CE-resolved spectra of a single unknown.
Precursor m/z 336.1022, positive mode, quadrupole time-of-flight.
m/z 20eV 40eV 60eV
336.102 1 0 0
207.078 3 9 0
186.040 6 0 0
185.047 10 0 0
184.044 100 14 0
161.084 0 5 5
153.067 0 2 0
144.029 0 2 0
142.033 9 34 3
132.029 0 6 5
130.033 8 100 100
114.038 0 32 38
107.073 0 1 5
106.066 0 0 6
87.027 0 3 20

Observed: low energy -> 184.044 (C8H10NO2S+) base peak; high energy -> 130.033 (C5H8NOS+) base peak.
1. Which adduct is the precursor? [M+H]+
2. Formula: C15H17N3O4S
3. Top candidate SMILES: Cc1sc(=O)n(CCC(=O)N(C)c2cccc([N+](=O)[O-])c2)c1C
